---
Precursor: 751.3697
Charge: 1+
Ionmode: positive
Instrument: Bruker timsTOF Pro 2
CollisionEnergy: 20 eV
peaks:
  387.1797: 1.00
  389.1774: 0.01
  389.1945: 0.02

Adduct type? [2M+Na]+
Which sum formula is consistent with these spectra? C21H24N4O2
RDB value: 12
